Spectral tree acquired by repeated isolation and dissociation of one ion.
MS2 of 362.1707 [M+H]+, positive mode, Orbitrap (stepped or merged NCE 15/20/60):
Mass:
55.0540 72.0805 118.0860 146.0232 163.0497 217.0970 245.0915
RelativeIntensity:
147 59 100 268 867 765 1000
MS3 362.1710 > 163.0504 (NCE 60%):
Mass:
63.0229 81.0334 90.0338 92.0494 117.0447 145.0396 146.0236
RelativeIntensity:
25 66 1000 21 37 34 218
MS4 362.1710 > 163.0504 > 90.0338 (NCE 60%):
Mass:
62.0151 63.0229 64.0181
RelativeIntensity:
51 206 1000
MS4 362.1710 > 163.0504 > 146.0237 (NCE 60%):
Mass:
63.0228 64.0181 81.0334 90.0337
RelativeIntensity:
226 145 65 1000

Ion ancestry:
C18H24N3O5+ -(C10H17NO3)-> C8H7N2O2+ -(C2H3NO2)-> C6H4N+
C18H24N3O5+ -(C10H17NO3)-> C8H7N2O2+ -(H3N)-> C8H4NO2+
What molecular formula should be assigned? C18H23N3O5. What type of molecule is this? Organic acids and derivatives > Carboxylic acids and derivatives. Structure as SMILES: CC(C)C(NC(=O)C(C(C)C)n1c(=O)[nH]c2ccccc2c1=O)C(=O)O.
